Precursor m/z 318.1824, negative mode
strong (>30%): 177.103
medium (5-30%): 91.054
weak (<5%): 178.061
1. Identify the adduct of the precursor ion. [M-H]-
2. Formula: C17H25N3O3
3. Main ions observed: 178.061 C8H8N3O2-, 177.103 C10H13N2O-, 91.054 C7H7-
4. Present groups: amide; urea; benzene ring
5. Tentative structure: CC(NC(=O)NCC(=O)NCCc1ccccc1)C1CCCO1
6. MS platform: Bruker timsTOF Pro 2
7. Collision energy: stepped 20/40 eV
8. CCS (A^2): 181.6
